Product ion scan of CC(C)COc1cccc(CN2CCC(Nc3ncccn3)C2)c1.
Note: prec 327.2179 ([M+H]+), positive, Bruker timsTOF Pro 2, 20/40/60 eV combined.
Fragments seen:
327.219, 1.00
163.111, 0.28
146.072, 0.03
145.102, 0.03
107.086, 0.03
107.049, 0.65
105.070, 0.04
96.056, 0.04
93.070, 0.07
91.054, 0.06
79.054, 0.16
77.039, 0.22
Ion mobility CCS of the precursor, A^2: 182.3
